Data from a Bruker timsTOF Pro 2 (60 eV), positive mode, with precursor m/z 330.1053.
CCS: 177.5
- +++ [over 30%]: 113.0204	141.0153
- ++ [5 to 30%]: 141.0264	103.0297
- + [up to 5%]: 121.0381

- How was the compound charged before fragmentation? [M+H]+
- Elemental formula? C17H13F2N3O2
- Which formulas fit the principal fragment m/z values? 141.0153 C7H3F2O+; 113.0204 C6H3F2+
- Top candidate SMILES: N#Cc1ccc(OC2CCN(C(=O)c3ccc(F)c(F)c3)C2)nc1
